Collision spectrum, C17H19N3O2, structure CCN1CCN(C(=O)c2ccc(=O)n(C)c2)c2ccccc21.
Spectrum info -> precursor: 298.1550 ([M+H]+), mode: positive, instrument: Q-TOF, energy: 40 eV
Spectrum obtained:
268.1081 37 C15H14N3O2+
161.1074 18 C10H13N2+
147.0918 16 C9H11N2+
138.0553 66 C7H8NO2+
136.0394 100 C7H6NO2+
133.0759 17 C8H9N2+
132.0685 12 C8H8N2+
131.0609 17 C8H7N2+
110.0595 12 C6H8NO+
109.0520 24 C6H7NO+
108.0445 11 C6H6NO+
95.0127 12
CCS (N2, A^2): 171.3
